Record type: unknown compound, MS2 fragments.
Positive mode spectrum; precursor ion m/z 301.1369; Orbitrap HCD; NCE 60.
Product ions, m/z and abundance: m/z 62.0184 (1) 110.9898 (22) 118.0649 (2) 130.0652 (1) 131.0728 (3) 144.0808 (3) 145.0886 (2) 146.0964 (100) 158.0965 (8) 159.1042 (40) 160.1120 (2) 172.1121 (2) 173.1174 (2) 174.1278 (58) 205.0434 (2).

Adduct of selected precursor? [M+H]+. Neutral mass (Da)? 300.1296. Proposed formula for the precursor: C17H21N2OS+. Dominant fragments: 174.1278 C12H16N+; 159.1042 C11H13N+; 146.0964 C10H12N+. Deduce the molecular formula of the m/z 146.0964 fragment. C10H12N+. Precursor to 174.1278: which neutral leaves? C5H5NOS. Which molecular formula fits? C17H20N2OS. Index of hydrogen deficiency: 9. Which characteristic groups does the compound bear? amide; aniline nitrogen; benzene ring; thiophene. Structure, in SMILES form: CN1CCCc2cc(CCNC(=O)c3cccs3)ccc21.
